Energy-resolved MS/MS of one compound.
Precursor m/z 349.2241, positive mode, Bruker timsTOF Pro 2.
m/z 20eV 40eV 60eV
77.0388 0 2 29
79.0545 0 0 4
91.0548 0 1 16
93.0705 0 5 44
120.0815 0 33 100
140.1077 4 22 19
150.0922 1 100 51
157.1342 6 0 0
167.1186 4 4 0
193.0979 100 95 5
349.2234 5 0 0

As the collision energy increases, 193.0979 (C10H13N2O2+) gives way to 120.0815 (C8H10N+) as the dominant ion.
How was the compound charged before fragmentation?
[M+H]+
Write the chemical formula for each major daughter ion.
193.0979 C10H13N2O2+; 150.0922 C9H12NO+; 140.1077 C8H14NO+; 120.0815 C8H10N+; 93.0705 C7H9+; 91.0548 C7H7+; 77.0388 C6H5+
What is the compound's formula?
C18H28N4O3
Compound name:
3-[(4-methoxy-3,5-dimethylpyridin-2-yl)methyl]-1-[2-(2-oxoazepan-1-yl)ethyl]urea
What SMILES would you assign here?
c1(CNC(=O)NCCN2CCCCCC2=O)ncc(C)c(OC)c1C
